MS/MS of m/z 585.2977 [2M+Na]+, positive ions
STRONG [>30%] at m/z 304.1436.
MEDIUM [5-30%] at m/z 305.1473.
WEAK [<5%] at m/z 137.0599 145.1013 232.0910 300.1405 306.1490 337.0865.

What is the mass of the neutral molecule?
281.1528
Write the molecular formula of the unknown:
C17H19N3O
Calculated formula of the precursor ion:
C34H38N6NaO2+
Total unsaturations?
10
Which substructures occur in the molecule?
amide, benzene ring
Structure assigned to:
N-(1-cyclopropyl-2-phenylethyl)-5-methylpyrazine-2-carboxamide
Annotated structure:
c1ccc(CC(NC(=O)c2cnc(C)cn2)C2CC2)cc1
Instrument:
Bruker timsTOF Pro 2
CE:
40 eV
Collision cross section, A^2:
241.1
